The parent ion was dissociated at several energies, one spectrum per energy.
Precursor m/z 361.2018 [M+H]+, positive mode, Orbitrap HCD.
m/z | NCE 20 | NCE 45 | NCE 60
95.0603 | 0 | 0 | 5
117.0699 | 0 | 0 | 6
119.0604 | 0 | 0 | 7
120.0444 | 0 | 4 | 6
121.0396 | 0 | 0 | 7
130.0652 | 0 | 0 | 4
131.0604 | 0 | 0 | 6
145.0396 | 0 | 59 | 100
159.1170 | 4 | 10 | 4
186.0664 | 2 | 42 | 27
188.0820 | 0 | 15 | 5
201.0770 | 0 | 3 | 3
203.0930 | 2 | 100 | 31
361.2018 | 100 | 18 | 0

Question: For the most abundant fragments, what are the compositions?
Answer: 203.0930 C10H11N4O+, 188.0820 C10H10N3O+, 186.0664 C10H8N3O+
Question: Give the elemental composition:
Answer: C22H24N4O
Question: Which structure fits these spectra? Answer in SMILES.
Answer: Cc1c(C(=O)NC(C)c2ccc3c(c2)CCCC3)cnn1-c1ccncc1
